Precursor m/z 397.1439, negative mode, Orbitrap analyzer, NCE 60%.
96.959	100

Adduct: [M+Cl]-
Candidate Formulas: C21H22N4O2 (+0.6 ppm), C11H28F2N6OS2 (+3.0 ppm), C11H29ClFN6O2P (-4.7 ppm), C18H28F2O3S (+4.9 ppm); 34 CHNOPSFCl formulas within 5 ppm
Formula: C21H22N4O2
